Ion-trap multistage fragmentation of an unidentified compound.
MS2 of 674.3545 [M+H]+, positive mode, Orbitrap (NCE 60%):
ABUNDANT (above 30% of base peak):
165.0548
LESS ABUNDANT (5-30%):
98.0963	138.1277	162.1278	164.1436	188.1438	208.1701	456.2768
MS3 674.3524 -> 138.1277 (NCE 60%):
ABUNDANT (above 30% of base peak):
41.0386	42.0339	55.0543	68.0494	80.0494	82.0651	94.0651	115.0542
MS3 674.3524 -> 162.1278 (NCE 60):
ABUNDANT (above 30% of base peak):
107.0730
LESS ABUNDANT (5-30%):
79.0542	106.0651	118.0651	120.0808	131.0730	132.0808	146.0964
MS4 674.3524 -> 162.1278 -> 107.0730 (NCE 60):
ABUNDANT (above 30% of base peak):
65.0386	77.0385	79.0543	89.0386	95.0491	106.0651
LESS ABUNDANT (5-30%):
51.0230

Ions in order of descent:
C36H52NO11+ -(C27H36O11)-> C9H16N+
C36H52NO11+ -(C25H36O11)-> C11H16N+ -(C4H7)-> C7H9N+
FORMULA: C36H51NO11
CLASS: Lipids and lipid-like molecules > Steroids and steroid derivatives > Steroidal alkaloids
SMILES: COc1ccc(C(=O)OC2CCC3(C)C4CCC5C6(O)CC(O)C7(O)C(CN8CC(C)CCC8C7(C)O)C6(O)CC53OC24O)cc1OC
NAME: veratridine
